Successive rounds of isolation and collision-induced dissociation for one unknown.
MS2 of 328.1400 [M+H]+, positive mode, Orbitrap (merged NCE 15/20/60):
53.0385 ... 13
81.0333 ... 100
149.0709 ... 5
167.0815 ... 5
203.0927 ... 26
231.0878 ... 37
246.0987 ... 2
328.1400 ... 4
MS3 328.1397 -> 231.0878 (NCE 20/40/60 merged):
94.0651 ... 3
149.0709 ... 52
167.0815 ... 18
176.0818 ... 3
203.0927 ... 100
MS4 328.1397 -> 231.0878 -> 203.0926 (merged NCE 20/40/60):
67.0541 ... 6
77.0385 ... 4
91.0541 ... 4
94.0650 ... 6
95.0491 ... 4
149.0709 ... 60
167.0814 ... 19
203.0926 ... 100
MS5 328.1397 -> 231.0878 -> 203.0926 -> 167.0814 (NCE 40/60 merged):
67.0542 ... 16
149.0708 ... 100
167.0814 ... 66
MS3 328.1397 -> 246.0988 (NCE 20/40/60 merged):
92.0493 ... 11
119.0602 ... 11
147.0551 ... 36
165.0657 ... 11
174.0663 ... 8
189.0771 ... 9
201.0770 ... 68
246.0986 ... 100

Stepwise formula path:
C16H18N5O3+ -(C5H7NO)-> C11H11N4O2+ -(CO)-> C10H11N4O+
C16H18N5O3+ -(C5H6O)-> C11H12N5O2+
Formula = C16H17N5O3
Smiles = C(=O)(Cn1ncn2nc3c(c2c1=O)CCCC3)NCc1ccco1
